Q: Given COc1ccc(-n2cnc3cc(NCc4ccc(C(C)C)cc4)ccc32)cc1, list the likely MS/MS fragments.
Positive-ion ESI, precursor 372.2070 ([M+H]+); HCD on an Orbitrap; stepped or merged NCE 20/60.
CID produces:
[91.054, 0.02] C7H7+|[105.070, 0.14] C8H9+|[133.101, 0.14] C10H13+|[196.087, 0.06] C12H10N3+|[208.087, 0.02] C13H10N3+|[212.095, 0.06]|[224.082, 0.14] C13H10N3O+|[238.098, 0.03] C14H12N3O+|[239.106, 1.00] C14H13N3O+|[372.207, 0.46] C24H26N3O+
